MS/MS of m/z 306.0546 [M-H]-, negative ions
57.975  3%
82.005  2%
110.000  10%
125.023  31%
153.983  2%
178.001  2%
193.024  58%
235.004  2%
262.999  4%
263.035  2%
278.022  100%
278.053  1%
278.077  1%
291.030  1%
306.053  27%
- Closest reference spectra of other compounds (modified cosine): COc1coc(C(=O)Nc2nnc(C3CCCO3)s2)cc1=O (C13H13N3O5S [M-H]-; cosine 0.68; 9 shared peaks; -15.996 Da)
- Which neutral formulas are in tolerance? C8H20Cl2N3O3P (-0.2 ppm), C10H17ClF3NO2S (-0.6 ppm), C13H13N3O4S (-2.6 ppm), C12H16F2NO2PS (+3.7 ppm), C13H19ClFNS2 (-4.1 ppm); 29 CHNOPSFCl formulas within 5 ppm
- Top-ranked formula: C13H13N3O4S
- Which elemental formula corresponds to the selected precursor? C13H12N3O4S-
- In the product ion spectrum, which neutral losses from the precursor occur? C2H4 (ethylene) to 278.022
- Structural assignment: O=C(Nc1nnc(C2CCC2)s1)c1cc(=O)c(OC)co1
- What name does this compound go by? N-(5-cyclobutyl-1,3,4-thiadiazol-2-yl)-5-methoxy-4-oxo-4H-pyran-2-carboxamide
- MS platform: Orbitrap ID-X
- Collision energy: NCE 30%
